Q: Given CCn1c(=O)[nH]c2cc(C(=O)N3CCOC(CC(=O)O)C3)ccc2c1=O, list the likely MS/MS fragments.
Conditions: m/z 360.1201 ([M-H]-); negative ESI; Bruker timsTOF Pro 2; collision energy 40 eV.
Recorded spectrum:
- minor: 288.0985,286.1199,276.0980,203.0820
- intermediate: 233.0567,188.0588
- dominant: 316.1298,189.0666
CCS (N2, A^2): 182.1
